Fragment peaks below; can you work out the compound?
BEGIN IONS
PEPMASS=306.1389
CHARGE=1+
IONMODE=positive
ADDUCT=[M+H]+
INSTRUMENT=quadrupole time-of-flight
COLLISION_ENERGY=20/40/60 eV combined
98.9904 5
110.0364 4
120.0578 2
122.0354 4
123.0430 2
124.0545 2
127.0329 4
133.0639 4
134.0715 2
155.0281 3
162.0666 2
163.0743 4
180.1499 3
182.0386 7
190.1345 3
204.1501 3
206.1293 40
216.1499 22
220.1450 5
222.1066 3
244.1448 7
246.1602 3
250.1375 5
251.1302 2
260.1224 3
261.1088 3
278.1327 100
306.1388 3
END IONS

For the [M+H]+ case the neutral comes to 306.1389 - 1.0073 = 305.1316 Da.
Even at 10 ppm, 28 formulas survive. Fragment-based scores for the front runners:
C14H19N5OS +1.9 ppm, 96%
C13H21ClFN3O2 +3.2 ppm, 52%
C12H21FN3O3P +3.8 ppm, 76%
The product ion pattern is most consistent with C14H19N5OS (mass error +1.9 ppm, RDBE 8).
Here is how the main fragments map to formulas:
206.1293 C11H16N3O+, loss of C3H4N2S
190.1345 C11H16N3+, loss of C3H4N2OS
163.0743 C8H9N3O+, loss of C6H11N2S
122.0354 C5H4N3O+, loss of C9H16N2S
110.0364 C4H4N3O+, loss of C10H16N2S
All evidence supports C14H19N5OS with the connectivity Cc1nnsc1C(=O)Nc1cc(CC2CCCCC2)n[nH]1.
